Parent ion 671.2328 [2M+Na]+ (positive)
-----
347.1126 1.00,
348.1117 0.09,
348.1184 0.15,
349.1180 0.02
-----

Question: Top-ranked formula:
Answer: C17H16N4O3
Question: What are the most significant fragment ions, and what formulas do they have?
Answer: 347.1126 C17H16N4NaO3+
Question: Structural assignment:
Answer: O=C(NCCNc1noc(-c2ccccc2)n1)c1ccc(O)cc1
Question: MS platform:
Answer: Bruker timsTOF Pro 2
Question: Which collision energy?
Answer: 40 eV
Question: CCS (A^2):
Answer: 257.2
